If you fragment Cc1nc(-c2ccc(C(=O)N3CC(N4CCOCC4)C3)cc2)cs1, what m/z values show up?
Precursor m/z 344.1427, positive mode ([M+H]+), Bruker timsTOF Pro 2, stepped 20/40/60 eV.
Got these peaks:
30-100%:
202.033 [C11H8NOS+] 174.038 [C10H8NS+] 126.092 [C7H12NO+]
5-30%:
344.143 [C18H22N3O2S+] 133.011 89.039 [C7H5+] 204.030
0-5%:
100.076 [C5H10NO+] 159.014 [C9H5NS+] 173.029 [C10H7NS+] 147.027 176.034
